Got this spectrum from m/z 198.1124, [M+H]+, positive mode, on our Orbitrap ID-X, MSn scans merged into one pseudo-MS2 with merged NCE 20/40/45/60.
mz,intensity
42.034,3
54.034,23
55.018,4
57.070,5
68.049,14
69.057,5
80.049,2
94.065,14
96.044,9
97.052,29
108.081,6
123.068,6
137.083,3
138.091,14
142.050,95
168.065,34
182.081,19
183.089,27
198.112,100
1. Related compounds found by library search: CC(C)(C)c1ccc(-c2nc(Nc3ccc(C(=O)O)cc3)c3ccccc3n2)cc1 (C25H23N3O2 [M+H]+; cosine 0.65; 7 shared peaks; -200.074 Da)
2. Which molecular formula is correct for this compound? C10H15NO3
3. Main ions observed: 183.089 C9H13NO3+, 168.065 C8H10NO3+, 142.050 C6H8NO3+, 97.052 C5H7NO+, 54.034 C3H4N+
4. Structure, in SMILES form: Cc1nc(C(C)(C)C)oc1CC(=O)O
